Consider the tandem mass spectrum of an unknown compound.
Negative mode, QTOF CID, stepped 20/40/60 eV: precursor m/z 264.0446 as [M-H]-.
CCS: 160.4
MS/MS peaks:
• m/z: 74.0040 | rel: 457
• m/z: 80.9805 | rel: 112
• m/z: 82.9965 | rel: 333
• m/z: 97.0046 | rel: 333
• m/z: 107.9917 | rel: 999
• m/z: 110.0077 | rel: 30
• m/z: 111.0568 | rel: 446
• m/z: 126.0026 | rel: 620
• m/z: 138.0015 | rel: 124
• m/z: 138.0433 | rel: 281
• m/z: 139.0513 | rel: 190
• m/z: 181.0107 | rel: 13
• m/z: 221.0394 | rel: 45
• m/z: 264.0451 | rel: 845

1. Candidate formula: C11H11N3O3S
2. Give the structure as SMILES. C=CCNC(=O)Cn1nc(-c2cccs2)oc1=O
